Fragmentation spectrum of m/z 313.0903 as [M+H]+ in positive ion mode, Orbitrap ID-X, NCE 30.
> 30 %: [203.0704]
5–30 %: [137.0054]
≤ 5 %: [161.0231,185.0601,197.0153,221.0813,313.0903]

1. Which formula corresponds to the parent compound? C18H16O3S
2. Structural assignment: CC1(C)C=Cc2c(ccc(C(=O)C=Cc3cccs3)c2O)O1
3. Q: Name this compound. SYP-5
